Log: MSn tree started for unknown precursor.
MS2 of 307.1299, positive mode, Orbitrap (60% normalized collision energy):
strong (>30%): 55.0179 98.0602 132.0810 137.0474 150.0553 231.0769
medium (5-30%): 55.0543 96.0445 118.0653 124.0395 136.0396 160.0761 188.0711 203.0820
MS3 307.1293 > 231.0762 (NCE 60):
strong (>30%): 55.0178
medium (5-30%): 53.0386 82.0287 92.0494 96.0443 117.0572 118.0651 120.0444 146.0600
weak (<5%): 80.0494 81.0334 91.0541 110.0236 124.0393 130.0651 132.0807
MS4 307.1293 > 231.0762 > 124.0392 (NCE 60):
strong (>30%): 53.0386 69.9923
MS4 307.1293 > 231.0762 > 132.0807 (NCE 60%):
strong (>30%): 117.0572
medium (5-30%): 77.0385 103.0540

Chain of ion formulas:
C15H19N2O5+ -(C3H8O2)-> C12H11N2O3+ -(C6H5NO)-> C6H6NO2+
C15H19N2O5+ -(C3H8O2)-> C12H11N2O3+ -(C3HNO3)-> C9H10N+
Adduct: [M+H]+
Formula: C15H18N2O5
Smiles: CCOC(=O)NCC1CC(=O)N(c2ccc3c(c2)OCO3)C1
